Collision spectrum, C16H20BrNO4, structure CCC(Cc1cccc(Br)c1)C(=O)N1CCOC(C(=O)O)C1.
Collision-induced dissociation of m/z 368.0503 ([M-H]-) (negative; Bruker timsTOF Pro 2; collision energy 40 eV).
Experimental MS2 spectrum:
368.0509   5 | 298.0465   10 | 280.0303   3 | 255.0018   5 | 130.0507   100 | 78.9188   9
CCS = 181.2
